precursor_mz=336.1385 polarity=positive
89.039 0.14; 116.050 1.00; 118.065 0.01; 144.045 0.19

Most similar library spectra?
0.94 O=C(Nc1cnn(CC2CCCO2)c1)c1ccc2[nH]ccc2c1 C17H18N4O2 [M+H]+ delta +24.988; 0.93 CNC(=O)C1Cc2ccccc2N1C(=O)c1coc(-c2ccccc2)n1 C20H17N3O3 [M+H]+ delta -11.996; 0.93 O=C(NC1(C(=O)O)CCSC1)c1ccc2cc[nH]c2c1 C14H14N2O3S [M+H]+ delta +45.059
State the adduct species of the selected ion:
[M+H]+
Exact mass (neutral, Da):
335.1304
Molecular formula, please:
C16H21N3O3S
Label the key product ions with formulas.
144.045 C9H6NO+; 116.050 C8H6N+
Best-matching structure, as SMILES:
CS(=O)(=O)N1CCC(CNC(=O)c2cccc3cc[nH]c23)CC1
Which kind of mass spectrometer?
Bruker timsTOF Pro 2
Energy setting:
60 eV
CCS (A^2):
176.8
